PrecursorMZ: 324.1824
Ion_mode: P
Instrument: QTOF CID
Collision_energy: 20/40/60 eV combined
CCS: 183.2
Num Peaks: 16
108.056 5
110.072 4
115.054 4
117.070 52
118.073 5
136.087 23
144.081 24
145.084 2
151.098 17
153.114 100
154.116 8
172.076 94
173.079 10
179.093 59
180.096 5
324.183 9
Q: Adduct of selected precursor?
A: [M+H]+
Q: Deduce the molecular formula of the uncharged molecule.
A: C18H21N5O
Q: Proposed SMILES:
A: Cc1c(C)ccc2[nH]c(C(=O)N3CCC(c4nnc[nH]4)CC3)cc12
